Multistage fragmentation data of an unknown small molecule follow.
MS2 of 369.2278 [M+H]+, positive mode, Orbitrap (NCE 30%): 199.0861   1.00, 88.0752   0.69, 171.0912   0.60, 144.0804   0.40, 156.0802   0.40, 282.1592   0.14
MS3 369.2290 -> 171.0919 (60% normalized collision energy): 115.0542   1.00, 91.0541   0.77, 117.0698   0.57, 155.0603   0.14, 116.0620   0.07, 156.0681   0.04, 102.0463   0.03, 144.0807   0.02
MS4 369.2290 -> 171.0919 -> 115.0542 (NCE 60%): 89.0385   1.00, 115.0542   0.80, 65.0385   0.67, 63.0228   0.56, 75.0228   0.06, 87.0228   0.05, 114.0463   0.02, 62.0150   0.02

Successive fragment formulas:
C21H29N4O2+ -(C10H18N2O2)-> C11H11N2+ -(C2H4N2)-> C9H7+
Q: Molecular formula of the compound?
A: C21H28N4O2
Q: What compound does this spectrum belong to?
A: 2-tert-butyl-5-{[2-(4-methylphenyl)-2-(morpholin-4-yl)ethyl]amino}-1,3-oxazole-4-carbonitrile
Q: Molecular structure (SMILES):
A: Cc1ccc(C(CNc2oc(C(C)(C)C)nc2C#N)N2CCOCC2)cc1
